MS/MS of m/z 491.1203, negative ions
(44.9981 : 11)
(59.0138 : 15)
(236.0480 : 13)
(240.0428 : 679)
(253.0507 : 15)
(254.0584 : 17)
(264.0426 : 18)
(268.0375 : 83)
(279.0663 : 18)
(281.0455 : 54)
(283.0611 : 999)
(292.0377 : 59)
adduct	[M+HCOO]-
candidate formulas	C9H20F6N10S2 (+0.7 ppm), C22H22O10 (+1.8 ppm), C14H23F5O10 (+2.1 ppm), C14H26F4O9S (-2.8 ppm); 151 CHNOPSFCl formulas within 5 ppm
formula	C22H22O10
fragments	292.0377 C17H8O5-, 283.0611 C16H11O5-, 281.0455 C16H9O5-, 268.0375 C15H8O5-, 240.0428 C14H8O4-
np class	Polyketides > Polycyclic aromatic polyketides > Anthraquinones and anthrones
groups	ketone; phenol; alcohol; methoxy; glycoside; benzene ring
smiles	COc1cc(OC2OC(CO)C(O)C(O)C2O)c2c(c1)C(=O)c1cc(C)cc(O)c1C2=O
name	Rheochrysin
instrument	Orbitrap ID-X
collision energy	NCE 60%
